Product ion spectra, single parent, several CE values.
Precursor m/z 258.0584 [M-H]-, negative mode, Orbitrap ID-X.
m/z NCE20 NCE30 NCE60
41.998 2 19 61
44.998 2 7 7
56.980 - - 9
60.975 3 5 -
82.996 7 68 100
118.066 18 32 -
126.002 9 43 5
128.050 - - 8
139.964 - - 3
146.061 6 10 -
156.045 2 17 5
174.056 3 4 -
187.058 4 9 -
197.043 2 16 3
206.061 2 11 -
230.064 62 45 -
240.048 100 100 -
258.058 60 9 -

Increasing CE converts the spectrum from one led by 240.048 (C14H10NOS-) to one led by 82.996 (C4H3S-).
Fragments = 240.048 C14H10NOS-, 230.064 C13H12NOS-, 156.045 C10H6NO-, 126.002 C5H4NOS-, 118.066 C8H8N-, 82.996 C4H3S-, 41.998 CNO-
Formula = C14H13NO2S
Smiles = O=C(NC1c2ccccc2CC1O)c1ccsc1
